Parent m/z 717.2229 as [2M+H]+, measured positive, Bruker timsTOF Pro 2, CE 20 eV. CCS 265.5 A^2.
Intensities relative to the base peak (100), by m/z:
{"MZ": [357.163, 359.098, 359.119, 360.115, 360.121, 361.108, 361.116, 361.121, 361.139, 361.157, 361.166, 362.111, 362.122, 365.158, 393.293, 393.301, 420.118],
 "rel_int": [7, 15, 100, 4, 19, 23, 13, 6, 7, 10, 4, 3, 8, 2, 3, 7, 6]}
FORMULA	C19H19ClN2O3
